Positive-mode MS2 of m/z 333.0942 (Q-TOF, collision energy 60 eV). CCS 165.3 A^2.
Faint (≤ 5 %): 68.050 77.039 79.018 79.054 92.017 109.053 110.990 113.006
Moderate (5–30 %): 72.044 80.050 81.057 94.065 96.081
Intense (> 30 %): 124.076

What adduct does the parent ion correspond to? [M+H]+. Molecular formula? C13H20N2O4S2. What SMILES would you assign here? CN(C)S(=O)(=O)c1ccc(CSC2CCCCNC2=O)o1. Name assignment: N,N-dimethyl-5-{[(2-oxoazepan-3-yl)sulfanyl]methyl}furan-2-sulfonamide.
